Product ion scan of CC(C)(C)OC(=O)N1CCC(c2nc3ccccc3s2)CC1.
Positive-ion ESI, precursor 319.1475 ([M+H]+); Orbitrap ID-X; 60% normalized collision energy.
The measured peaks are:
tall (> 30 %): 95.073	202.068
medium (5–30 %): 94.065	136.022	174.037	187.045	219.095	245.074
